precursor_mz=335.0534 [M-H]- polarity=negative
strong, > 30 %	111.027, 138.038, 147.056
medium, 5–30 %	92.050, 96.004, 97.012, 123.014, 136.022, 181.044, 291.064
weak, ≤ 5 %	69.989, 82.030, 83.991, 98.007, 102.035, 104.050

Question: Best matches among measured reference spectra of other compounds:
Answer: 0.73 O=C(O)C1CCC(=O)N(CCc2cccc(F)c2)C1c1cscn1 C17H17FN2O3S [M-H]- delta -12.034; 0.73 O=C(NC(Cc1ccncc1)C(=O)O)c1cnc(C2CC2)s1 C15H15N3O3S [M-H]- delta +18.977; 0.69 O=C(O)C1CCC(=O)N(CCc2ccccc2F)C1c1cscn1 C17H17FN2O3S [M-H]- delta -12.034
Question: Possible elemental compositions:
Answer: C23H12OS (-0.6 ppm), C15H16N2O3S2 (+1.3 ppm), C13H5FN10O (-7.5 ppm); 113 CHNOPSFCl formulas within 10 ppm
Question: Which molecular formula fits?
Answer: C15H16N2O3S2
Question: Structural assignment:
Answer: O=C(O)C1CCC(=O)N(CCc2cccs2)C1c1cscn1
Question: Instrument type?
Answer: Bruker timsTOF Pro 2
Question: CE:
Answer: 40 eV
Question: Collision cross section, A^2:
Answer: 179.1
